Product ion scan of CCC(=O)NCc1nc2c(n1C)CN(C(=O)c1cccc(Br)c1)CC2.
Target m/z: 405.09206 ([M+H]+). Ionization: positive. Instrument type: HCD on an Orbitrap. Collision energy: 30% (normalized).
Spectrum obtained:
>30%: 332.03922 [C15H15BrN3O+]
5-30%: 150.10223 [C8H12N3+] 320.03900 [C14H15BrN3O+] 405.09180 [C18H22BrN4O2+]
<5%: 182.94428 [C7H4BrO+] 305.02832 349.06561 [C15H18BrN4O+]
